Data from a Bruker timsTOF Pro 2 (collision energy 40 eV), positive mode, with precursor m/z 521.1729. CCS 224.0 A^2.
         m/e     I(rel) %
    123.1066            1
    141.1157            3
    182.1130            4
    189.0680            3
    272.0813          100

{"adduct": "[2M+Na]+", "formula": "C12H12FN3O2"}
